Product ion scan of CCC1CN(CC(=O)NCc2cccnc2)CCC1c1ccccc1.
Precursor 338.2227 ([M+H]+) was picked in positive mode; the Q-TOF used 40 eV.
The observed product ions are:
(202.1598 100)
(162.1037 19)
(159.1175 15)
(117.0706 76)
(115.0553 2)
(111.1045 5)
(110.0968 5)
(105.0707 8)
(91.0546 22)
(82.0652 9)
(81.0700 5)
CCS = 186.0
